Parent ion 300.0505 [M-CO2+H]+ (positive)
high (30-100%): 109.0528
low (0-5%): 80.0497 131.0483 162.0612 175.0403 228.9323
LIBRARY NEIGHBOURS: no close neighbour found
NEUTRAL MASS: 343.0326
FORMULA: C14H11F2NO5S
FRAGMENTS: 109.0528 C6H7NO+; 80.0497 C5H6N+
RDBE: 9
SMILES: Cc1cc(S(=O)(=O)Nc2ccc(C(=O)O)cc2O)c(F)cc1F
INSTRUMENT: Bruker timsTOF Pro 2
COLLISION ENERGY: 40 eV
